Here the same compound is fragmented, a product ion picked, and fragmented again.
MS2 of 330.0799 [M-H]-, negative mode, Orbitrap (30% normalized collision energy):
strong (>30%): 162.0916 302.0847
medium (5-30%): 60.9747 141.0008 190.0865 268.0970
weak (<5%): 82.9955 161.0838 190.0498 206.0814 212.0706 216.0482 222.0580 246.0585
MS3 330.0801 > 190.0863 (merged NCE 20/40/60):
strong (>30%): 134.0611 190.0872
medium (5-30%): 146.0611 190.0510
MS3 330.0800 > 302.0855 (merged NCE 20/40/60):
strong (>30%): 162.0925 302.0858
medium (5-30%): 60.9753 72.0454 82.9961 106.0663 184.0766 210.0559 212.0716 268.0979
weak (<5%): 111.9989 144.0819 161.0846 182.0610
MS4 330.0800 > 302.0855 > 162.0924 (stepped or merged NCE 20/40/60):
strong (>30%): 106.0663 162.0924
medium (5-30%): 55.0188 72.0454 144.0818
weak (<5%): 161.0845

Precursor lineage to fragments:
C17H16NO4S- -(C6H4O2S)-> C11H12NO2-
C17H16NO4S- -(CO)-> C16H16NO3S- -(C6H4O2S)-> C10H12NO-
Formula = C17H17NO4S
Smiles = CCC(=O)Nc1cc(C(=O)OCC(=O)c2cccs2)ccc1C
